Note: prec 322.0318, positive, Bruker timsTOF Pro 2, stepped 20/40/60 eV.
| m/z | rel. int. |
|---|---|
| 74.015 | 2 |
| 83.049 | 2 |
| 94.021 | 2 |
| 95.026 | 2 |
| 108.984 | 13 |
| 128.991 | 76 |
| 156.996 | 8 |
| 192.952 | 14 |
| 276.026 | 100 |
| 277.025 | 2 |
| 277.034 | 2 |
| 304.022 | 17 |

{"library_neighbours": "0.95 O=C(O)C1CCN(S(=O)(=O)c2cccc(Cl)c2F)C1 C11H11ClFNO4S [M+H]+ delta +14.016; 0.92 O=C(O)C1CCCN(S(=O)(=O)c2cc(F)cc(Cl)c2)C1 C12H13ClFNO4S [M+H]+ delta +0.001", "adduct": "[M+H]+", "candidate_formulas": "C12H13ClFNO4S (+2.3 ppm), C10H13Cl2N5OS (+8.5 ppm), C12H10ClF2NO5 (+9.2 ppm); 83 CHNOPSFCl formulas within 10 ppm", "formula": "C12H13ClFNO4S", "fragments": "304.022 C12H12ClFNO3S+, 276.026 C11H12ClFNO2S+, 192.952 C6H3ClFO2S+, 128.991 C6H3ClF+, 108.984 C6H2Cl+", "neutral_losses": "H2O (water) to 304.022, CH2O2 (formic acid (or H2O + CO)) to 276.026", "groups": "carboxylic acid; sulfonamide; benzene ring; pyrrolidine; aryl fluoride; aryl chloride", "smiles": "CC1CN(S(=O)(=O)c2cc(F)cc(Cl)c2)CC1C(=O)O"}
